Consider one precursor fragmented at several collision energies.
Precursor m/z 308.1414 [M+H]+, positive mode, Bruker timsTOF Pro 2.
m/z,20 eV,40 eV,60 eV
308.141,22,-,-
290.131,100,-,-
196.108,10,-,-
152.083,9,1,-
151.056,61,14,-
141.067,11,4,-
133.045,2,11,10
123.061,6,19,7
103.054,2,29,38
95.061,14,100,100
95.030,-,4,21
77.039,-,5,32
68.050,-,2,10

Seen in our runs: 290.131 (C15H17FN3O2+) tops the low-energy scan, 95.061 (C5H7N2+) tops the high-energy scan.
What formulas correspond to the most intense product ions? 290.131 C15H17FN3O2+; 151.056 C9H8FO+; 133.045 C9H6F+; 123.061 C8H8F+; 103.054 C8H7+; 95.061 C5H7N2+; 95.030 C6H4F+; 77.039 C6H5+. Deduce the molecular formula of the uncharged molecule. C15H18FN3O3. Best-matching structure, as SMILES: Cc1cnn(CC(=O)NCC(O)COc2ccc(F)cc2)c1.
